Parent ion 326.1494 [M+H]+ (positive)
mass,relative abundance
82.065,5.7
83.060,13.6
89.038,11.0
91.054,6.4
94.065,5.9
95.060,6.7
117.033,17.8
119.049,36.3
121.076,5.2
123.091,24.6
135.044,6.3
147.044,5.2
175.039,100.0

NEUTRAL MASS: 325.1426
FORMULA: C18H19N3O3
SMILES: COc1cccc2cc(C(=O)N3CC(Cn4ccnc4C)C3)oc12
NAME: 1-{[1-(7-methoxy-1-benzofuran-2-carbonyl)azetidin-3-yl]methyl}-2-methyl-1H-imidazole
INSTRUMENT: Orbitrap ID-X
COLLISION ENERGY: NCE 60
